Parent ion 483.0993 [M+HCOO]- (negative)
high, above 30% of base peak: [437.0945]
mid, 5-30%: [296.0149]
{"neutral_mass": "438.1016", "candidate_formulas": "C16H21F3N4O3S2 (+0.9 ppm), C20H23ClN2O5S (-1.2 ppm), C10H19Cl2F3N10O2 (-2.4 ppm), C16H16ClF5N6O (+3.8 ppm); 155 CHNOPSFCl formulas within 5 ppm", "formula": "C20H23ClN2O5S", "precursor_ion": "C21H24ClN2O7S-", "neutral_losses": "CH2O2 (formic acid from the adduct) to 437.0945", "smiles": "O=C(COc1ccc(S(=O)(=O)NCc2ccccc2)cc1Cl)NCC1CCCO1", "instrument": "Orbitrap ID-X", "collision_energy": "20% (normalized)"}
